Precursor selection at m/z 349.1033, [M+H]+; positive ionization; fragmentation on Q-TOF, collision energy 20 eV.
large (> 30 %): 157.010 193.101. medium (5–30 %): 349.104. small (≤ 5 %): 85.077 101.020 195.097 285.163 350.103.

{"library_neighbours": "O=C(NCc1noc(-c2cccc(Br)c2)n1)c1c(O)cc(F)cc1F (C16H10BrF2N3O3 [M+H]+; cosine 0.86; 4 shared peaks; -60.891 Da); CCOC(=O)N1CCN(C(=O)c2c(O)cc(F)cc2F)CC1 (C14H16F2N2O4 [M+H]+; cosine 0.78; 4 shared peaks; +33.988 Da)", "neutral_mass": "348.0955", "candidate_formulas": "C14H18F2N2O4S (+1.4 ppm), C17H15ClF2N4 (+2.0 ppm), C12H20F4N2OS2 (+2.0 ppm), C10H21ClN2O9 (+7.1 ppm), C16H17ClN4O3 (-8.3 ppm); 107 CHNOPSFCl formulas within 10 ppm", "formula": "C14H18F2N2O4S", "smiles": "C1CN(C(=O)c2cc(F)cc(F)c2O)C(C)CN1S(=O)(=O)CC", "name": "2-[(2R)-4-(ethanesulfonyl)-2-methylpiperazine-1-carbonyl]-4,6-difluorophenol"}
